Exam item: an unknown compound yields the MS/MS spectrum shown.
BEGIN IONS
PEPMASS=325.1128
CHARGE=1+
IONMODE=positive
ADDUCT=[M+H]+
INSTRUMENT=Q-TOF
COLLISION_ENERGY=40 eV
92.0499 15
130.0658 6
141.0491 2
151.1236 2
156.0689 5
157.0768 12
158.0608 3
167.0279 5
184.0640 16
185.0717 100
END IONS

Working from [M+H]+: M = 325.1128 - 1.0073 = 324.1055 Da.
62 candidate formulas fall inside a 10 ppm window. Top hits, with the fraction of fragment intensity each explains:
C14H17FN4O2S -0.3 ppm, 100%
C15H21N2O2PS -1.9 ppm, 100%
C16H21ClN2OS -2.4 ppm, 100%
C17H16N4OS +3.2 ppm, 100%
C14H14F2N4O3 +6.6 ppm, 100%
Coverage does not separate C17H16N4OS from C14H14F2N4O3; the formula is C17H16N4OS (+3.2 ppm, RDBE 12).
Fragment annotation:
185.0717 C11H9N2O+, loss of C6H8N2S
184.0640 C11H8N2O+, loss of C6H9N2S
157.0768 C10H9N2+, loss of C7H8N2OS
156.0689 C10H8N2+, loss of C7H9N2OS
92.0499 C6H6N+, loss of C11H11N3OS
Fragment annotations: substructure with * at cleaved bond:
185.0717 *C(=O)c1cccn1Cc1ccncc1
184.0640 *C(=O)c1cccn1Cc1ccncc1
157.0768 *c1cccn1Cc1ccncc1
156.0689 *c1cccn1Cc1ccncc1
We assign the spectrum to N-(5-cyclopropyl-1,3-thiazol-2-yl)-1-[(pyridin-4-yl)methyl]-1H-pyrrole-2-carboxamide, formula C17H16N4OS, SMILES O=C(Nc1ncc(C2CC2)s1)c1cccn1Cc1ccncc1.
